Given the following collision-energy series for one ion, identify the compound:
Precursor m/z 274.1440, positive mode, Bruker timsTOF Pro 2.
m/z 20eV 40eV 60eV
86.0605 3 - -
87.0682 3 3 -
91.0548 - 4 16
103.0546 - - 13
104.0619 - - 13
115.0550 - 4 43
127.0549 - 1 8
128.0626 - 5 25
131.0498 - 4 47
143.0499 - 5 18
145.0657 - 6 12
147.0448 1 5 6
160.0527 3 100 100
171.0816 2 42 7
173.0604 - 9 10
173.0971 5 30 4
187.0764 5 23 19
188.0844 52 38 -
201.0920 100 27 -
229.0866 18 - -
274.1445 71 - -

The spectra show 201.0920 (C13H13O2+) as the strongest signal at low energy, with 160.0527 (C10H8O2+) taking its place at high energy.
adduct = [M+H]+
formula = C16H19NO3
smiles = CN(C)C(=O)COc1ccc2oc3c(c2c1)CCCC3
name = N,N-dimethyl-2-{8-oxatricyclo[7.4.0.0,2,7]trideca-1(9),2,4,6-tetraen-4-yloxy}acetamide
